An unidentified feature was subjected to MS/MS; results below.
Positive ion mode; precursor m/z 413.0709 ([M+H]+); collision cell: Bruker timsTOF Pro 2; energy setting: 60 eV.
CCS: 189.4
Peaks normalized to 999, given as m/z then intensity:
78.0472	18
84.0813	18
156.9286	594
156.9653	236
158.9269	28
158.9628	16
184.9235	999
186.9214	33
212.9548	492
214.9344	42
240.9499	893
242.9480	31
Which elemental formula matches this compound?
C17H21BrN2O5
What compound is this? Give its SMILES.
CCOC(=O)N1CCC(NC(=O)c2cc(Br)c3c(c2)OCCO3)CC1
Which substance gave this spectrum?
ethyl 4-(8-bromo-2,3-dihydro-1,4-benzodioxine-6-amido)piperidine-1-carboxylate
